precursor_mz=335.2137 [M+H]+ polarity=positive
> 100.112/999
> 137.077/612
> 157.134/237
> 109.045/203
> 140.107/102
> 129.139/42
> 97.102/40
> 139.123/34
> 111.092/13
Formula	C19H27FN2O2
Rdbe	7
Groups	amide; lactam; benzene ring; aryl fluoride
Smiles	c1cc(C(C)(C)CC(=O)NC2C(=O)NCC2(CC)CC)ccc1F
Instrument	Bruker timsTOF Pro 2
Collision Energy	40 eV
Ccs	173.3
